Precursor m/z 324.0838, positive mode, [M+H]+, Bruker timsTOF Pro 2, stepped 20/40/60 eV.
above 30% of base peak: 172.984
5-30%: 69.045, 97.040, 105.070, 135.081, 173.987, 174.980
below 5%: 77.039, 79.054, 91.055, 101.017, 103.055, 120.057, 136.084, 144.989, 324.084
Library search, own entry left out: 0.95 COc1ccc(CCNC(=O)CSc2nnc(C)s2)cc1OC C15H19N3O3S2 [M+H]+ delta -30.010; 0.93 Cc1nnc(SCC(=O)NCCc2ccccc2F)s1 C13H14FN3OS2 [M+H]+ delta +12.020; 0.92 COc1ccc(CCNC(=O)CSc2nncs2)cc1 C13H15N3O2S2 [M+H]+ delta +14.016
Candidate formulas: C14H17N3O2S2 (+0.9 ppm), C11H18NO8P (-1.5 ppm), C8H15Cl2N9O (-3.5 ppm), C12H8F3N7O (+7.1 ppm); 73 CHNOPSFCl formulas within 10 ppm
Top-ranked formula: C14H17N3O2S2
Peak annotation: 172.984 C5H5N2OS2+; 135.081 C9H11O+; 105.070 C8H9+
Any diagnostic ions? 91.055 = benzyl/tropylium; 77.039 = phenyl
Identity: N-[2-(4-methoxyphenyl)ethyl]-2-[(5-methyl-1,3,4-thiadiazol-2-yl)sulfanyl]acetamide
Annotated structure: COc1ccc(CCNC(=O)CSc2nnc(C)s2)cc1
